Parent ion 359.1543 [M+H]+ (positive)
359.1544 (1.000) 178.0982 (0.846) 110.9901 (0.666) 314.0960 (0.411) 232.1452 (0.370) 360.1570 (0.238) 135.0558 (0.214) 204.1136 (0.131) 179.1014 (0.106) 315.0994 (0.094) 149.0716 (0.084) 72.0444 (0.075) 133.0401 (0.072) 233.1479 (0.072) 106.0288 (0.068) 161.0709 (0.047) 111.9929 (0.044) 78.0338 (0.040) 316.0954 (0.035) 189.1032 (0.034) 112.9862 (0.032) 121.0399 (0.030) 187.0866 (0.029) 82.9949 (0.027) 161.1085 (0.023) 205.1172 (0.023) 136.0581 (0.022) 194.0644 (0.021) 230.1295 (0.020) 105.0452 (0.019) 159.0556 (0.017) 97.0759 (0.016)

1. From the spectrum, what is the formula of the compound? C18H22N4O2S
2. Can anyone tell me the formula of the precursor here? C18H23N4O2S+
3. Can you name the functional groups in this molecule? amide; pyridine; piperidine; thiophene
4. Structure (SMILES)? CN(C)C(=O)c1ccc(N2CCC(NC(=O)c3cccs3)CC2)nc1
5. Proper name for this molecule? N,N-dimethyl-6-[4-(thiophene-2-amido)piperidin-1-yl]pyridine-3-carboxamide
6. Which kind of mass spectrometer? Bruker timsTOF Pro 2
7. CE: 20/40/60 eV combined
8. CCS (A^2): 190.7
